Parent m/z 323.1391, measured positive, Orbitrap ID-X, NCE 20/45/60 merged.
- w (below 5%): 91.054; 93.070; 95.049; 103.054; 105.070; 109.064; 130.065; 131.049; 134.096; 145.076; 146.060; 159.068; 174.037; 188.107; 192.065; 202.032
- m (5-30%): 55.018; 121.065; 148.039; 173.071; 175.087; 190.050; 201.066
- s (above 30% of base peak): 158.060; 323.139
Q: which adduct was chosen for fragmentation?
[M+H]+
Identify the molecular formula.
C19H18N2O3
Structural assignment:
COc1ccccc1CC(=O)NCc1ccc(-c2ccco2)nc1
